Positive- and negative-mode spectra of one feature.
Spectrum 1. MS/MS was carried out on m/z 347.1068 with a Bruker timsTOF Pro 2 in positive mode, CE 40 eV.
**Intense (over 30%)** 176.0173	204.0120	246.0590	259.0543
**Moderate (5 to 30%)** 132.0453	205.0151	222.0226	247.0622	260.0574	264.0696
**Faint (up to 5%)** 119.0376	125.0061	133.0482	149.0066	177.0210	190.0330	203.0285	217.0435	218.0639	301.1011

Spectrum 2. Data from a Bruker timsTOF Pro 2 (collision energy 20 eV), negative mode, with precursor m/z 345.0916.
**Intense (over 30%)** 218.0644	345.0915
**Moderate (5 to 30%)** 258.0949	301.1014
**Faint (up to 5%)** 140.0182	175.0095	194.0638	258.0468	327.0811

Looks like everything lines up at 346.0995 from 347.1068 as [M+H]+, 346.0989 from 345.0916 as [M-H]- neutral.
What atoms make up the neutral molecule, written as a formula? C17H18N2O4S. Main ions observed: from the [M-H]- precursor, 301.1014 C16H17N2O2S-; 258.0468 C13H10N2O2S-; 218.0644 C12H12NOS-. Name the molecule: 1-{2-[4-(propan-2-yloxy)phenyl]-1,3-thiazole-4-amido}cyclopropane-1-carboxylic acid. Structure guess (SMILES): CC(C)Oc1ccc(-c2nc(C(=O)NC3(C(=O)O)CC3)cs2)cc1.
